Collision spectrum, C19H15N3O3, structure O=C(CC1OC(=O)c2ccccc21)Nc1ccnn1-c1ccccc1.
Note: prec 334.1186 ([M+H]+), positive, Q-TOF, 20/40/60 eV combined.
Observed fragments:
Major (> 30 %): 160.088, 186.067, 334.119
Moderate (5–30 %): 106.066, 116.050, 119.062, 131.055, 133.029, 133.077, 274.098, 292.108
Minor (≤ 5 %): 77.039, 103.055, 105.034, 143.061, 298.098
Ion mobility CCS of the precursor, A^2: 174.0
